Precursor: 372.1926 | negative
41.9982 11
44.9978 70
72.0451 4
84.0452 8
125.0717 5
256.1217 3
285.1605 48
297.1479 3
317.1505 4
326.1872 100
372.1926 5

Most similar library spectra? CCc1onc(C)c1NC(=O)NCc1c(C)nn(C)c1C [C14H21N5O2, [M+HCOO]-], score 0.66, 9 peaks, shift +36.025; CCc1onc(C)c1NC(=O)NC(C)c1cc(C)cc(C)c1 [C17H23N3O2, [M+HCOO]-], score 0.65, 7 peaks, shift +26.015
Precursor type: [M+HCOO]-
Candidate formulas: C19H25N3O2 (-0.9 ppm), C14H26ClN7 (+1.8 ppm), C14H25F4N3O (+3.1 ppm), C14H28F3N3S (-3.7 ppm), C13H31Cl2N5 (-3.8 ppm); 13 CHNOPSFCl formulas within 5 ppm
Neutral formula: C19H25N3O2
Structurally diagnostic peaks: 41.9982 = cyanate
Structure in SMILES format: CCc1onc(C)c1NC(=O)NCC1CCc2ccccc2CC1
MS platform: Orbitrap ID-X
Which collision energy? merged NCE 15/20/60
